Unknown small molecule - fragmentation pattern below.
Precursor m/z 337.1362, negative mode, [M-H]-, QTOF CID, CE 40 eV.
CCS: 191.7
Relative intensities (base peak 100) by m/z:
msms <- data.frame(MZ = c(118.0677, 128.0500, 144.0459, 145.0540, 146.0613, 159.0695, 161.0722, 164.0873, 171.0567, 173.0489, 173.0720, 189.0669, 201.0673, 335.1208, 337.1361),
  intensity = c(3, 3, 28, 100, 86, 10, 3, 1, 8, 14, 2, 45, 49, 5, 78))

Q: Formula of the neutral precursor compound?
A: C20H19FN2O2
Q: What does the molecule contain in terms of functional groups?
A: amide; lactam; benzene ring; aryl fluoride
Q: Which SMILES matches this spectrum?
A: O=C1CCc2cc(C(=O)NCC3(c4ccc(F)cc4)CC3)ccc2N1
